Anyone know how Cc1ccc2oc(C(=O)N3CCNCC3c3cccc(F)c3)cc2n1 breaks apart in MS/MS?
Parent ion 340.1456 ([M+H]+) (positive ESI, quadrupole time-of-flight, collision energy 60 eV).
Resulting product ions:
strong (>30%): 134.0605
medium (5-30%): 77.0383 79.0543 104.0497 106.0657 109.0453 133.0515 147.0674
CCS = 183.4
